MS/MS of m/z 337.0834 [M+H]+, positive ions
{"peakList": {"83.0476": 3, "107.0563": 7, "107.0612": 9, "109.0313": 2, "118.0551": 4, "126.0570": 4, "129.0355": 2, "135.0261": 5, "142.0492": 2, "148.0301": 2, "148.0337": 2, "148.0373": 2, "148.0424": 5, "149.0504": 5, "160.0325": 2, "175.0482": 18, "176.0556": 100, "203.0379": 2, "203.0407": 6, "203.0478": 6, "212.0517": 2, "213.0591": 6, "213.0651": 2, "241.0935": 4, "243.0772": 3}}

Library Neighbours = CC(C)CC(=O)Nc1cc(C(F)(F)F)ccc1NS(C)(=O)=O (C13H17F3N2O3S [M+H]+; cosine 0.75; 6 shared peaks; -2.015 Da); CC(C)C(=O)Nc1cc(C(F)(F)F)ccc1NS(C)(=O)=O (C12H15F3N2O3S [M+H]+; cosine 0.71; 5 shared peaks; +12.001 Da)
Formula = C13H15F3N2O3S
Precursor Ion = C13H16F3N2O3S+
Fragments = 241.0935 C12H12F3N2+, 175.0482 C7H6F3N2+, 83.0476 C5H7O+
Rdbe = 6
Groups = amide; aniline nitrogen; sulfonamide; benzene ring; trifluoromethyl
Smiles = CS(=O)(=O)Nc1ccc(C(F)(F)F)cc1NC(=O)C1CCC1
Instrument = Bruker timsTOF Pro 2
Collision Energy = 60 eV
Ccs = 172.0
